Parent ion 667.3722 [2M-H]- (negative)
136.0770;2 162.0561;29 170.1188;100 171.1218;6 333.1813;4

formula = C18H26N2O4
fragments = 333.1813 C18H25N2O4-; 170.1188 C9H16NO2-; 162.0561 C9H8NO2-
smiles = Cc1cc(C)c(CC(=O)NC(C(=O)O)C2CCCCCC2)c(=O)[nH]1
name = 2-cycloheptyl-2-[2-(4,6-dimethyl-2-oxo-1,2-dihydropyridin-3-yl)acetamido]acetic acid
instrument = Bruker timsTOF Pro 2
collision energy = 60 eV
ccs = 240.8
